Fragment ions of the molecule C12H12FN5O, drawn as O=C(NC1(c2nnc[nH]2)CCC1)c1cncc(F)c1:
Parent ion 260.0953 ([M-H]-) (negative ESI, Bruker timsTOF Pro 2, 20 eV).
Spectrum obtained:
120.0567: 15 <C6H6N3->
139.0316: 8 <C6H4FN2O->
217.0411: 4 <C9H4FN5O->
232.0640: 100 <C10H7FN5O->
260.0953: 26 <C12H11FN5O->
CCS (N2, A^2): 156.1
